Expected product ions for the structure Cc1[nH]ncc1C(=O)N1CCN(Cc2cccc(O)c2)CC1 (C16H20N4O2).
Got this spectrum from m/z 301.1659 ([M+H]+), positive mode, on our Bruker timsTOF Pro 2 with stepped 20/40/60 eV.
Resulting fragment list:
HIGH (> 30 %): 107.050, 109.040, 193.134. MID (5–30 %): 77.039, 301.166. LOW (≤ 5 %): 79.055, 82.030, 85.077.
CCS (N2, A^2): 179.1
